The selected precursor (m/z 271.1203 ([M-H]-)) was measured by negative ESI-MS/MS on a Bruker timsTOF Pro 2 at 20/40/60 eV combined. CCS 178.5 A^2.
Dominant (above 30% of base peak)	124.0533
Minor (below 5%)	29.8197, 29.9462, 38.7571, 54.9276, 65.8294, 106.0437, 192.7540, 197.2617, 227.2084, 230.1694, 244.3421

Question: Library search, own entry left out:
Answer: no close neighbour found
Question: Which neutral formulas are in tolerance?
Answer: C14H16N4O2 (+0.9 ppm), C14H24OS2 (+2.6 ppm), C11H17FN4O3 (-3.3 ppm), C8H21ClN4O4 (+9.0 ppm); 21 CHNOPSFCl formulas within 10 ppm
Question: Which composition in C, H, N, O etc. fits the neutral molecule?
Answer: C14H16N4O2
Question: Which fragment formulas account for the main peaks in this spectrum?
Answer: 124.0533 C5H6N3O-
Question: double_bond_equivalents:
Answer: 9
Question: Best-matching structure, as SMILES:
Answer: COc1nccc(NC(=O)NC(C)c2ccccc2)n1
